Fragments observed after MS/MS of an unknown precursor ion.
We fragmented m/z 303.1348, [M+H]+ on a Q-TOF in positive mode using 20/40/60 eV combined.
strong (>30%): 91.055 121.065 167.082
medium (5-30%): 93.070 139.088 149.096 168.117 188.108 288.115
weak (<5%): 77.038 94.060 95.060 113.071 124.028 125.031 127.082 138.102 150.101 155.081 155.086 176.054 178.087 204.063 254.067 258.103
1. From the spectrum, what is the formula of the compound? C16H18N2O4
2. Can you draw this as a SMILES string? Cc1cccc(OCC(=O)N(C2CC2)C2CC(=O)NC2=O)c1
